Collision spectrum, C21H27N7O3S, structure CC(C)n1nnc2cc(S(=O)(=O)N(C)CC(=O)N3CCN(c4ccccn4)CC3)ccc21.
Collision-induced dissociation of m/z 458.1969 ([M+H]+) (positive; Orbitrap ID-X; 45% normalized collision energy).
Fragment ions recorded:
# S over 30%
224.0489 [C9H10N3O2S+]
# M 5 to 30%
95.0603 [C5H7N2+] 121.0760 [C7H9N2+] 139.0866 [C7H11N2O+] 162.1026 [C9H12N3+] 164.1183 [C9H14N3+] 188.0931 215.1293 [C12H15N4+] 233.1399 [C12H17N4O+] 267.0912 [C11H15N4O2S+]
# W up to 5%
90.0339 [C6H4N+] 106.0287 [C6H4NO+] 132.0807 [C9H10N+] 148.0756 176.1184 [C10H14N3+] 458.1961 [C21H28N7O3S+]
